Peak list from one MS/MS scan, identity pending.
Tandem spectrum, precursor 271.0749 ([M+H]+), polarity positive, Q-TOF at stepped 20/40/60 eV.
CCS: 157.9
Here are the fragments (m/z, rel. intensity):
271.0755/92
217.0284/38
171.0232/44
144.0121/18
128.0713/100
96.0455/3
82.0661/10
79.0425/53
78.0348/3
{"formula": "C11H14N2O4S", "smiles": "O=C(O)CN(C1CCC1)S(=O)(=O)c1cccnc1"}
